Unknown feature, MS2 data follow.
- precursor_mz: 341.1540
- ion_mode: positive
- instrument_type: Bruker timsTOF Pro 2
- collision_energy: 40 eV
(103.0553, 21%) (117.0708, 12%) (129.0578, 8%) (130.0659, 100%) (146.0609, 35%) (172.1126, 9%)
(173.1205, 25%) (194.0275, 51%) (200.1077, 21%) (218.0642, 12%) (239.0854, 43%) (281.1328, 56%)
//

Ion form [M+H]+; neutral M computed as 341.1540 - 1.0073 = 340.1467.
formula_candidates=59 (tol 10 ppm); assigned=C16H24N2O4S; error=+3.1 ppm; rdbe=6
Interpreting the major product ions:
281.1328 C14H21N2O2S+, loss of C2H4O2
239.0854 C11H15N2O2S+, loss of C5H10O2
200.1077 C13H14NO+, loss of C3H11NO3S
194.0275 C9H8NO2S+, loss of C7H17NO2
173.1205 C12H15N+, loss of C4H10NO4S
130.0659 C9H8N+, loss of C7H17NO4S
103.0553 C8H7+, loss of C8H18N2O4S
Fragment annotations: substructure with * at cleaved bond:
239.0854 *N1CCc2c(cccc2S(=O)(=O)N(C)C)C1
200.1077 *c1cccc2c1CCN(C(=O)C(*)(C)C)C2
194.0275 *N1CCc2c(cccc2S(*)(=O)=O)C1
130.0659 *c1cccc2c1CCN(*)C2
Correct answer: COC(C)(C)C(=O)N1CCc2c(cccc2S(=O)(=O)N(C)C)C1 with formula C16H24N2O4S
